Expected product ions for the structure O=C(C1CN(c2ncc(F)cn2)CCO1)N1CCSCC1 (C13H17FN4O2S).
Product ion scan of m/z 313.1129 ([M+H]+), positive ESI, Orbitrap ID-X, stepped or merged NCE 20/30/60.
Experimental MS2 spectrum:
**30-100%** 313.113 [C13H18FN4O2S+] / 182.072 [C8H9FN3O+] / 154.077 [C7H9FN3+] / 126.046 [C5H5FN3+]
**5-30%** 164.062 [C8H7FN3+] / 104.053 [C4H10NS+]
**0-5%** 138.046 [C6H5FN3+] / 114.046 [C4H5FN3+]
